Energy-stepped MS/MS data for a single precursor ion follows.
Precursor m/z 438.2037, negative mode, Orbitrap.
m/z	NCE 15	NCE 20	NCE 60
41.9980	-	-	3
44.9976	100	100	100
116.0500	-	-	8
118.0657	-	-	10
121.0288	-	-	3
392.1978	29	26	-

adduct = [M+HCOO]-
fragments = 392.1978 C23H26N3O3-
formula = C23H27N3O3
smiles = CC(C(=O)NCc1ccc(C(=O)N2CCOCC2)cc1)N1CCc2ccccc21
